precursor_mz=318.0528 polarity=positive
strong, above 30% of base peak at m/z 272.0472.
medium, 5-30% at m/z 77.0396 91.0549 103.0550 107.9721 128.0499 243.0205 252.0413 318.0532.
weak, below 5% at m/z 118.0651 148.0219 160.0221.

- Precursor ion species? [M+H]+
- Formula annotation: C12H10F3N3O2S
- Give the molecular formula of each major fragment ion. 272.0472 C11H9F3N3S+; 128.0499 C9H6N+; 118.0651 C8H8N+
- What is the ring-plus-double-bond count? 8
- Elucidated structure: O=C(O)C(Cc1ccccc1)Nc1nc(C(F)(F)F)ns1
- State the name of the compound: (2S)-3-phenyl-2-{[3-(trifluoromethyl)-1,2,4-thiadiazol-5-yl]amino}propanoic acid
- MS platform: Bruker timsTOF Pro 2
- Collision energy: 20/40/60 eV combined
- Collision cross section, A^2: 159.7
